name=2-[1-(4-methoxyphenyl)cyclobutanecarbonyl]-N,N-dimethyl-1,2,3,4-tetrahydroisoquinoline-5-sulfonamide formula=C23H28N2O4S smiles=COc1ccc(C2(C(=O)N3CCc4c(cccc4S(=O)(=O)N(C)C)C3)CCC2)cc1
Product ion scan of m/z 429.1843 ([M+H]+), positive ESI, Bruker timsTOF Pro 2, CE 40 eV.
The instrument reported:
133.066 ... 20 "C9H9O+", 135.081 ... 25 "C9H11O+", 147.081 ... 100 "C10H11O+", 161.097 ... 20 "C11H13O+", 189.092 ... 14 "C12H13O2+", 239.086 ... 18, 373.159 ... 11 "C20H25N2O3S+", 401.159 ... 7
CCS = 199.1
